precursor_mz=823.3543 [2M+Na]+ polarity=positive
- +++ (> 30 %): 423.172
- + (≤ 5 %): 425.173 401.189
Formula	C22H28N2O3S
Instrument	Bruker timsTOF Pro 2
Collision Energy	40 eV
Ccs	271.0
